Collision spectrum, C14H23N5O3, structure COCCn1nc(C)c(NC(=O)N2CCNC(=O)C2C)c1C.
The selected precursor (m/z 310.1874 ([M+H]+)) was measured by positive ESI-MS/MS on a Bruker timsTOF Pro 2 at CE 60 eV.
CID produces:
80.0505 40
93.0458 13
94.0534 13
94.0661 35
95.0617 48
109.0766 18
119.0610 17
121.0404 63
121.0766 33
122.0481 33
123.0560 39
137.0717 13
138.0670 41
147.0556 17
149.0594 17
164.0822 100
Ion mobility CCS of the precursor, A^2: 179.4
